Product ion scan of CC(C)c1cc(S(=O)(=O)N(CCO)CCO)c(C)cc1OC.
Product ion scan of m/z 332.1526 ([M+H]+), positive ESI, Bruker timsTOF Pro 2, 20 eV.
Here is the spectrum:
[332.154, 57] C15H26NO5S+
[314.143, 7] C15H24NO4S+
[227.075, 57] C11H15O3S+
[191.119, 5]
[179.107, 9]
[163.113, 32] C11H15O+
[133.102, 2] C10H13+
[88.076, 100] C4H10NO+
[70.065, 2] C4H8N+
Collision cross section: 175.2
